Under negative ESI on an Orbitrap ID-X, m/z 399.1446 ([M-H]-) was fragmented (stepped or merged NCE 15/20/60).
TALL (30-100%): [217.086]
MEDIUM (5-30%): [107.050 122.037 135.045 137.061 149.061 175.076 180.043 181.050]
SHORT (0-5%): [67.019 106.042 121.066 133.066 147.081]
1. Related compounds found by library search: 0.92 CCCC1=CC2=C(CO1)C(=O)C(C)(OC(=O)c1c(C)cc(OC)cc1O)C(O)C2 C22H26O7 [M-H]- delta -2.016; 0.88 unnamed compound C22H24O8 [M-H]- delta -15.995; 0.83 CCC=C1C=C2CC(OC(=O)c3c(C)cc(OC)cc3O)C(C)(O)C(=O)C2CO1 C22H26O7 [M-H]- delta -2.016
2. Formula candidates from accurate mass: C22H24O7 (-0.8 ppm), C15H26F6O3S (+3.0 ppm), C21H22F2N4S (-3.6 ppm); 68 CHNOPSFCl formulas within 5 ppm
3. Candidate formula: C22H24O7
4. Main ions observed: 217.086 C13H13O3-, 181.050 C9H9O4-, 135.045 C8H7O2-
5. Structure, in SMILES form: CC=CC1=CC2=C(CO1)C(=O)C(C)(OC(=O)c1c(C)cc(O)cc1OC)C(O)C2
6. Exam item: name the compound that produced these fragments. Kasanosin C
